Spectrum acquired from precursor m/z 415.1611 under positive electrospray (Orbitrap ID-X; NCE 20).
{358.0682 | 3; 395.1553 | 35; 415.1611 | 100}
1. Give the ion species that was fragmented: [M+H]+
2. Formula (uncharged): C19H17F3N8
3. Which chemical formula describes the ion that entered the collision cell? C19H18F3N8+
4. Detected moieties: benzene ring; trifluoromethyl
5. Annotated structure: FC(F)(F)c1nnc2ccc(N3CCCN(c4cnc5ccccc5n4)CC3)nn12
